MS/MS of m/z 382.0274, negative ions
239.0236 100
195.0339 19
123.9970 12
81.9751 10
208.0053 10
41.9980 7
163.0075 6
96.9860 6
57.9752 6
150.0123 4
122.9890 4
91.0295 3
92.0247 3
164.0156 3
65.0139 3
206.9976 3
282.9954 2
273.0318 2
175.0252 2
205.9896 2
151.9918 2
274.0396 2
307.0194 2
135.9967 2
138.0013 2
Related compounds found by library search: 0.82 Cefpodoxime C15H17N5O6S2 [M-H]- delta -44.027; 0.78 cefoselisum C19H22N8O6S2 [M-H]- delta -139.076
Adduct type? [M-H]-
Which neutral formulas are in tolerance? C15H12Cl2FN5O2 (-1.4 ppm), C10H12Cl2F5N5O (+2.0 ppm), C13H13N5O5S2 (-3.0 ppm); 92 CHNOPSFCl formulas within 5 ppm
Identify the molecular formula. C13H13N5O5S2
Anything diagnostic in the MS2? 41.9980 = cyanate
SMILES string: CON=C(C(=O)NC1C(=O)N2C(C(=O)O)=CCSC12)c1csc(N)n1
Identity: ceftizoxime
Which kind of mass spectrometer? Orbitrap ID-X
Collision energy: stepped or merged NCE 15/20/60
